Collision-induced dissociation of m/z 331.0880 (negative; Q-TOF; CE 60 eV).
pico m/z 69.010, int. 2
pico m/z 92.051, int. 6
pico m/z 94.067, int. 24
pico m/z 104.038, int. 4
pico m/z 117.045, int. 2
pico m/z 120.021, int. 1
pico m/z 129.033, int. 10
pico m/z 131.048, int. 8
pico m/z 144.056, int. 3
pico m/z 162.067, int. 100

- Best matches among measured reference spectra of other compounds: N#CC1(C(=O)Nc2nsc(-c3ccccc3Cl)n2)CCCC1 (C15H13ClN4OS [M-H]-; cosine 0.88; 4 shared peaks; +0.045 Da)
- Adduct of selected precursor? [M-H]-
- What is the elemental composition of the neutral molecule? C15H16N4O3S
- Give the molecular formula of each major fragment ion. 162.067 C8H8N3O-; 94.067 C6H8N-; 92.051 C6H6N-
- Connectivity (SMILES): c1ccc(NS(C)(=O)=O)cc1-c1noc(C2(C#N)CCCC2)n1
